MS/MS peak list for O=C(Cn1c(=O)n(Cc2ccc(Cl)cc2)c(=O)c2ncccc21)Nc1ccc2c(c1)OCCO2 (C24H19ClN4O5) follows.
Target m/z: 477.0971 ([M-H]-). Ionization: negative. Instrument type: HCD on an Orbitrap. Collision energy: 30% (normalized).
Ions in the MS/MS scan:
44.998 93
133.040 75
201.017 41
202.025 79 C9H4N3O3-
270.044 35 C14H9ClN3O-
272.059 30 C14H11ClN3O-
286.038 657 C14H9ClN3O2-
300.053 999 C15H11ClN3O2-
310.082 53
326.033 883 C16H9ClN3O3-
327.041 153
